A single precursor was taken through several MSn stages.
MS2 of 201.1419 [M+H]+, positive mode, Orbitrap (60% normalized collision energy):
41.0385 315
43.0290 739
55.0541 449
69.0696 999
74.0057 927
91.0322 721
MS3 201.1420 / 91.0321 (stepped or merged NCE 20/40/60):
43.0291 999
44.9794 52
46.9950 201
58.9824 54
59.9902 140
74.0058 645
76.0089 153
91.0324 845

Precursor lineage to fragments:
C10H21N2S+, minus C8H14 gives C2H7N2S+
Which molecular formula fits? C10H20N2S. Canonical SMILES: C1CC(C)(C)NC(SC)=NC1(C)C.
